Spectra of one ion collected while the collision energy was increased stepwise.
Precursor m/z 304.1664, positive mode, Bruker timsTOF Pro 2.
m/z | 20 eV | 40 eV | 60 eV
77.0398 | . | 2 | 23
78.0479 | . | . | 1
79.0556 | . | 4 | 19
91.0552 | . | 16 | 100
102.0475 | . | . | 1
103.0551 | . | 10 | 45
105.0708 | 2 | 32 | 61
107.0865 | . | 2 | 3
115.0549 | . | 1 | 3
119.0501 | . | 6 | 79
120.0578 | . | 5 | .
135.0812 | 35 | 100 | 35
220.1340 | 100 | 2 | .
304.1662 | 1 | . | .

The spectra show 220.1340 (C13H18NO2+) as the strongest signal at low energy, with 91.0552 (C7H7+) taking its place at high energy.
adduct: [M+H]+
formula: C16H21N3O3
name: (3R,5R)-1-{[4-(methoxymethyl)phenyl]methyl}-5-(3-methyl-1,2,4-oxadiazol-5-yl)pyrrolidin-3-ol
smiles: COCc1ccc(CN2CC(O)CC2c2nc(C)no2)cc1
